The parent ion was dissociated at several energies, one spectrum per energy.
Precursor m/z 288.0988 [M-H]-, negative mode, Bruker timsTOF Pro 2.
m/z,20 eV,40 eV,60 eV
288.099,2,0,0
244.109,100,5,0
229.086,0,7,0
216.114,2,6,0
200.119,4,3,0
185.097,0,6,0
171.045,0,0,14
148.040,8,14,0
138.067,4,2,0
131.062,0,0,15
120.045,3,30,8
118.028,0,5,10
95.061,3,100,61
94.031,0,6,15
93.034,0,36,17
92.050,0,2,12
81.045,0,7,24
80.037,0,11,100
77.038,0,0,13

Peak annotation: 244.109 C13H14N3O2-, 148.040 C8H6NO2-, 120.045 C7H6NO-, 95.061 C5H7N2-, 94.031 C5H4NO-, 93.034 C6H5O-, 92.050 C6H6N-, 81.045 C4H5N2-. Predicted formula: C14H15N3O4. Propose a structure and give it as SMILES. Cc1ncc(C(=O)N2CCc3occc3C2C(=O)O)n1C.
